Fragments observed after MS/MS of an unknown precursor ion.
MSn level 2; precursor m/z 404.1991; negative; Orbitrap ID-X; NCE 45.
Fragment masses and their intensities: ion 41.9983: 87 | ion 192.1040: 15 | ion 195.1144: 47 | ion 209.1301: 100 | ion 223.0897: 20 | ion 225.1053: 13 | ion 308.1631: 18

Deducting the [M-H]- adduct from the precursor gives 404.1991 + 1.0073 = 405.2064 Da.
43 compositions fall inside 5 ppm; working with C21H28FN3O4 (0.0 ppm; RDBE 9).
Proposed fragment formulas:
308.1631 C15H22N3O4-, loss of C6H5F
223.0897 C11H12FN2O2-, loss of C10H15NO2
209.1301 C11H17N2O2-, loss of C10H10FNO2
195.1144 C10H15N2O2-, loss of C11H12FNO2
41.9983 CNO-, loss of C20H27FN2O3; cyanate
Proposed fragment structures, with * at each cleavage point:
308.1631 *C(O)C(C)NC(=O)CN1C(=O)NC2(CC(C)CC(C)C2)C1=O
223.0897 *N(*)CC(=O)NC(C)C(O)c1ccc(F)cc1
209.1301 *CN1C(=O)NC2(CC(C)CC(C)C2)C1=O
195.1144 *N1C(=O)NC2(CC(C)CC(C)C2)C1=O
Candidate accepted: CC1CC(C)CC2(C1)NC(=O)N(CC(=O)NC(C)C(O)c1ccc(F)cc1)C2=O, C21H28FN3O4.
